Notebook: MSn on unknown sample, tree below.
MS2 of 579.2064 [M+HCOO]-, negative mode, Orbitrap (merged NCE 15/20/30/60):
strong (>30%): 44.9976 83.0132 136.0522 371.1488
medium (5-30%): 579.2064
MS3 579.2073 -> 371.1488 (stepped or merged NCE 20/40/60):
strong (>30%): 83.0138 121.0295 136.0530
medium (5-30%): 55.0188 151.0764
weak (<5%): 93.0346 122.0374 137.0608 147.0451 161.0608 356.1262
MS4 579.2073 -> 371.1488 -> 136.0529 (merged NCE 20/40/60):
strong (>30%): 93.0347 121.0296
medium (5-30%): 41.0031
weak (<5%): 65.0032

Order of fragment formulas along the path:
C28H35O13- -(C7H12O7)-> C21H23O6- -(C13H15O4)-> C8H8O2-
Q: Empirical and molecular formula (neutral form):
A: C27H34O11
Q: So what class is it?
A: Lignans, neolignans and related compounds / Lignan glycosides
Q: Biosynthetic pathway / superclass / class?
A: Shikimates and Phenylpropanoids > Lignans
Q: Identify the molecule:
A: Styraxlignolide f
Q: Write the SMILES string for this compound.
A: COc1ccc(CC2C(=O)OCC2Cc2ccc(OC3OC(CO)C(O)C(O)C3O)c(OC)c2)cc1OC
Q: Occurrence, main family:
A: Styracaceae
